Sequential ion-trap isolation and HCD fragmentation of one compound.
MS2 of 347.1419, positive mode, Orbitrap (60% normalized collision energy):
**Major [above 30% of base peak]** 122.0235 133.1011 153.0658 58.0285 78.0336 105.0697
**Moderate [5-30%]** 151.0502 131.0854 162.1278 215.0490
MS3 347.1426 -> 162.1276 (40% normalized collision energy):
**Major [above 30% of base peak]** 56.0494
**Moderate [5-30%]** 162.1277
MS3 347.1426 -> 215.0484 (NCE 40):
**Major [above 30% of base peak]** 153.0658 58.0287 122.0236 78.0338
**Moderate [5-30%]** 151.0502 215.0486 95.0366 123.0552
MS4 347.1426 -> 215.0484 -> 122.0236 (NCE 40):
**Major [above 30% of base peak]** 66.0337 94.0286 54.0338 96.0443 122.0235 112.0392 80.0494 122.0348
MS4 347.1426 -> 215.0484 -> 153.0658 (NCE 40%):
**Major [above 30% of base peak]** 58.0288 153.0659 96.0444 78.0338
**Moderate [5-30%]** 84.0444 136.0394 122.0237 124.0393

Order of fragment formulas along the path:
C18H23N2O3S+ -(C7H7NO3S)-> C11H16N+
C18H23N2O3S+ -(C10H12)-> C8H11N2O3S+ -(CH2OS)-> C7H9N2O2+
1. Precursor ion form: [M+H]+
2. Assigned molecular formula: C18H22N2O3S
3. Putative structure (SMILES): Cc1ccc(C)c(C(C)N(C)C(=O)c2ccc(S(C)(=O)=O)nc2)c1
